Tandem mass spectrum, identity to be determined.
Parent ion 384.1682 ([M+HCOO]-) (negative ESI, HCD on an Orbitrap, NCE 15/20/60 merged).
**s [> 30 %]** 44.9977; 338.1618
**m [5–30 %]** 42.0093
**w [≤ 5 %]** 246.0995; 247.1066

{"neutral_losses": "CH2O2 (formic acid from the adduct) to 338.1618", "formula": "C18H21N5O2", "smiles": "CCOc1cc(CNc2nnnn2C)ccc1OCc1ccccc1"}
